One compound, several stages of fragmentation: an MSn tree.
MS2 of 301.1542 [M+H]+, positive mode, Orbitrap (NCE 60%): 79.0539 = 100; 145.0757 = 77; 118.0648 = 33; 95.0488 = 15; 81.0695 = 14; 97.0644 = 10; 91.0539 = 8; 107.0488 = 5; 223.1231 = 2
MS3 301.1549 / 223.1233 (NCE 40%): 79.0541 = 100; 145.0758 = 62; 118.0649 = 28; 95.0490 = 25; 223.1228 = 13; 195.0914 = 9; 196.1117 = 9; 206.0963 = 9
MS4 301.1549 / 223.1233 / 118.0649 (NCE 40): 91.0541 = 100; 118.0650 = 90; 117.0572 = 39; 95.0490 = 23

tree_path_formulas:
C17H21N2O3+, minus C2H6O3 gives C15H15N2+
Formula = C17H20N2O3
Smiles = COC1CCC(C(=O)O)(n2cc(-c3ccccc3)cn2)CC1
